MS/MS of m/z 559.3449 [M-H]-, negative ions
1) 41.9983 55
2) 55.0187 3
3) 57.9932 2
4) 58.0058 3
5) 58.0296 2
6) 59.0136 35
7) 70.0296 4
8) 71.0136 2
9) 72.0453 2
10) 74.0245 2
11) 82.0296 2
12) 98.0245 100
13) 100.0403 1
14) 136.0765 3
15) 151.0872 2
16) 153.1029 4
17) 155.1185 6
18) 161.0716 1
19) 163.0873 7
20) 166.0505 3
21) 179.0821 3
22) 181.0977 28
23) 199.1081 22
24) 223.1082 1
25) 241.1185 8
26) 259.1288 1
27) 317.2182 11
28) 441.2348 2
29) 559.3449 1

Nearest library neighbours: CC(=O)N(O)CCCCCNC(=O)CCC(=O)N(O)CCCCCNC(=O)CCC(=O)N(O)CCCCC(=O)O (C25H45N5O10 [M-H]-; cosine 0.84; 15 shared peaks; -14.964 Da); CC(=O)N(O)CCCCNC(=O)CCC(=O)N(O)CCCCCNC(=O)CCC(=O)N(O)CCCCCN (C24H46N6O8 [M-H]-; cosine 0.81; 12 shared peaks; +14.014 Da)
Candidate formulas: C25H48N6O8 (-2.1 ppm), C28H50ClFN4O4 (+3.1 ppm), C27H50FN4O5P (+3.4 ppm), C32H50FN2O3P (-3.8 ppm); 93 CHNOPSFCl formulas within 5 ppm
Formula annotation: C25H48N6O8
MS2 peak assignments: 98.0245 C4H4NO2-, 59.0136 C2H3O2-, 41.9983 CNO-
Chemical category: Organic acids and derivatives > Carboxylic acids and derivatives > Carboxylic acid derivatives
npclassifier: Fatty acids; Fatty amides
In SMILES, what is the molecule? C(CC(=O)NCCCCCN(O)C(C)=O)C(=O)N(O)CCCCCNC(=O)CCC(=O)N(O)CCCCCN
What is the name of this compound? deferoxamine
Instrument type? Orbitrap ID-X, MSn scans merged into one pseudo-MS2
Which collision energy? stepped or merged NCE 20/30/40/60
